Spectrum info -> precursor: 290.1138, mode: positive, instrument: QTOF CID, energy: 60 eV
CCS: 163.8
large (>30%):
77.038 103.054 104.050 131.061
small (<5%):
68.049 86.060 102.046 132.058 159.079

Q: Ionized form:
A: [M+H]+
Q: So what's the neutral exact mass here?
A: 289.1063
Q: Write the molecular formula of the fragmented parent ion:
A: C14H16N3O4+
Q: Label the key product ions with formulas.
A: 131.061 C8H7N2+, 86.060 C4H8NO+, 77.038 C6H5+
Q: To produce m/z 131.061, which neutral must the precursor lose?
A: C6H9NO4
Q: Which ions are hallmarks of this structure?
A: 77.038 = phenyl
Q: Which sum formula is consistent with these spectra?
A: C14H15N3O4
Q: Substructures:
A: carboxylic acid; amide; benzene ring; morpholine; pyrazole
Q: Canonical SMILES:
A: O=C(O)C1COCCN1C(=O)Cn1ncc2ccccc21
